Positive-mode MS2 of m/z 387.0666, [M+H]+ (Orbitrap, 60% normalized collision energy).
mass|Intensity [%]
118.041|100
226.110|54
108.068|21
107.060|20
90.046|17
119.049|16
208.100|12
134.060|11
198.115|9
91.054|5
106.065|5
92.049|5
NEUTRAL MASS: 386.0589
FORMULA: C20H16Cl2N2O2
DIAGNOSTIC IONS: 91.054 = benzyl/tropylium
SMILES: O=C(NCc1ccccn1)c1ccc(COc2cc(Cl)ccc2Cl)cc1
